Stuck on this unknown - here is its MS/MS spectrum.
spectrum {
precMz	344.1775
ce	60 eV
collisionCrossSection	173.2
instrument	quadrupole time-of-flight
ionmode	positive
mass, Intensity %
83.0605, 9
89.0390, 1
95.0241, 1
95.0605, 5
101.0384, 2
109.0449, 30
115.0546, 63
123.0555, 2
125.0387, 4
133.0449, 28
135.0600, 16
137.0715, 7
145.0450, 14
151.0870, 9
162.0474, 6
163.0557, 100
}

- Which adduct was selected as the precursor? [M+H]+
- Give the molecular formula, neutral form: C19H22FN3O2
- Structure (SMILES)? Cc1c(CNCC2CCOC2c2ccnn2C)oc2ccc(F)cc12
- What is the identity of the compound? [(5-fluoro-3-methyl-1-benzofuran-2-yl)methyl]({[(2R,3S)-2-(1-methyl-1H-pyrazol-5-yl)oxolan-3-yl]methyl})amine
